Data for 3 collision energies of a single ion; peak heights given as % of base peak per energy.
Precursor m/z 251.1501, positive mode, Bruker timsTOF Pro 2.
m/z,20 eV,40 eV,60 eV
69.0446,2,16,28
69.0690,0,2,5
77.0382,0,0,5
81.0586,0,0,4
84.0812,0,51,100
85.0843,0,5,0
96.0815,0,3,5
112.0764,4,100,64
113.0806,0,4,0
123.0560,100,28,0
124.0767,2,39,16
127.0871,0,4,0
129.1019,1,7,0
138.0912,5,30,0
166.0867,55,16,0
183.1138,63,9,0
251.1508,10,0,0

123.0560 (C6H7N2O+) is most intense at low collision energy but is overtaken by 84.0812 (C5H10N+) at high collision energy.
What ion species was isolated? [M+H]+
Which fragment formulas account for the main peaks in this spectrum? 183.1138 C9H15N2O2+, 166.0867 C9H12NO2+, 138.0912 C8H12NO+, 124.0767 C7H10NO+, 123.0560 C6H7N2O+, 112.0764 C6H10NO+, 84.0812 C5H10N+, 69.0446 C3H5N2+
Formula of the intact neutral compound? C12H18N4O2
Annotation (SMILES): NC(=O)C1CCCN(C(=O)CCn2cccn2)C1
